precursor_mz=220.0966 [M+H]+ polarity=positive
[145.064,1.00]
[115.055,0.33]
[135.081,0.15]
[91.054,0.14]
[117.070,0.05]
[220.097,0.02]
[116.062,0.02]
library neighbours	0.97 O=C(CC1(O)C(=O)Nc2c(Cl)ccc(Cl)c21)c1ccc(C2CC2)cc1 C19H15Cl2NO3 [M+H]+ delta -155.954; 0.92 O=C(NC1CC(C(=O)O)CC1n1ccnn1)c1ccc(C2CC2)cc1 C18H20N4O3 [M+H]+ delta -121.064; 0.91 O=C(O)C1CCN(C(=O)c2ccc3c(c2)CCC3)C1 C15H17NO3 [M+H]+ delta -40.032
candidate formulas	C12H13NO3 (-1.0 ppm), C7H14ClN5O (+2.9 ppm), C7H13F4NO2 (+4.9 ppm); 5 CHNOPSFCl formulas within 5 ppm
formula	C12H13NO3
diagnostic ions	91.054 = benzyl/tropylium
groups	carboxylic acid, amide, benzene ring
smiles	O=C(O)CNC(=O)c1ccc2c(c1)CCC2
name	2-(2,3-dihydro-1H-inden-5-ylformamido)acetic acid
instrument	Orbitrap ID-X
collision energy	NCE 15/20/60 merged
